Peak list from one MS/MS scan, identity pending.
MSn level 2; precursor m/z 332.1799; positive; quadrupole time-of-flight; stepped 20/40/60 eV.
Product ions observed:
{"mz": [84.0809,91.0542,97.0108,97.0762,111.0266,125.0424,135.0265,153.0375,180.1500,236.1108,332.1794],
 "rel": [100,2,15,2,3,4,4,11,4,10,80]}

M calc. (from [M+H]+): 332.1799 - 1.0073 = 331.1726 Da
Within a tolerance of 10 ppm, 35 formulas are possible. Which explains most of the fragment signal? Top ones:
C15H26FN3O2S -1.1 ppm, 100%
C18H25N3OS +2.4 ppm, 100%
C16H30NO2PS -2.6 ppm, 96%
C11H22FN9S +7.0 ppm, 93%
C15H29N3OS2 -7.8 ppm, 91%
Equal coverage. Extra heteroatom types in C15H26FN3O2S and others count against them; C18H25N3OS stands (+2.4 ppm, RDBE 8).
Diagnostic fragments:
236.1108 C13H18NOS+, loss of C5H8N2
180.1500 C10H18N3+, loss of C8H8OS
153.0375 C8H9OS+, loss of C10H17N3
135.0265 C8H7S+, loss of C10H19N3O
125.0424 C7H9S+, loss of C11H17N3O
111.0266 C6H7S+, loss of C12H19N3O
97.0108 C5H5S+, loss of C13H21N3O
84.0809 C5H10N+, loss of C13H16N2OS; tetrahydropyridinium (piperidine type)
Interpreted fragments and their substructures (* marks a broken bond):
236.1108 *C1CCCN(C(=O)CCCc2cccs2)C1
180.1500 *N1CCCC(n2nc(C)cc2C)C1
153.0375 *C(=O)CCCc1cccs1
125.0424 *CCCc1cccs1
Hit: 1-[3-(3,5-dimethyl-1H-pyrazol-1-yl)piperidin-1-yl]-4-(thiophen-2-yl)butan-1-one, C18H25N3OS, Cc1cc(C)n(C2CCCN(C(=O)CCCc3cccs3)C2)n1
